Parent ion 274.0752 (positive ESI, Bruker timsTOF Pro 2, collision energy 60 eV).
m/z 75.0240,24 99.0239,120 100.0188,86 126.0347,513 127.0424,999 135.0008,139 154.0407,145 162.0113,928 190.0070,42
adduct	[M+H]+
neutral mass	273.0669
formula	C14H12ClN3O
fragments	190.0070 C10H5ClNO+; 162.0113 C9H5ClN+; 127.0424 C9H5N+; 126.0347 C9H4N+
rdbe	10
smiles	CN(CCC#N)C(=O)c1cc(Cl)cc2cccnc12
